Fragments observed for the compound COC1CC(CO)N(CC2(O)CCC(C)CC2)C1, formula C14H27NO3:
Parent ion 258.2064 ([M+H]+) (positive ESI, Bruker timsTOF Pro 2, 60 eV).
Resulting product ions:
(67.0551,58) <C5H7+>, (77.0393,33) <C6H5+>, (79.0550,100) <C6H7+>, (80.0504,19) <C5H6N+>,
(81.0710,66) <C6H9+>, (82.0660,24) <C5H8N+>, (86.0609,19) <C4H8NO+>, (91.0545,43) <C7H7+>,
(94.0655,18) <C6H8N+>, (107.0868,16) <C8H11+>, (109.1015,25) <C8H13+>, (120.0809,14) <C8H10N+>
